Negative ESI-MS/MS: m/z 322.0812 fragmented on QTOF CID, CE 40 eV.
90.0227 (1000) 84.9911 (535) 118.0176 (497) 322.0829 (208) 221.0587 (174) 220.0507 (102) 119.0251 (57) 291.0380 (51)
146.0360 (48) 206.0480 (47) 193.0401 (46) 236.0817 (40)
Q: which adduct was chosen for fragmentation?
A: [M-H]-
Q: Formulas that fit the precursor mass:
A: C15H12F3N3O2 (+1.0 ppm), C11H14N7O3P (-3.4 ppm), C7H19F2N5O3S2 (-3.9 ppm), C7H20Cl2FN7S (+7.1 ppm), C7H13F4N5O5 (+9.9 ppm); 67 CHNOPSFCl formulas within 10 ppm
Q: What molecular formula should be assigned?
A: C15H12F3N3O2
Q: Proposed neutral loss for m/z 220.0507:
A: C2H5F3O
Q: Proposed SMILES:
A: CN(Cc1cccc(OC(F)(F)F)c1)C(=O)c1cc(C#N)c[nH]1
Q: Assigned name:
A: 4-cyano-N-methyl-N-{[3-(trifluoromethoxy)phenyl]methyl}-1H-pyrrole-2-carboxamide
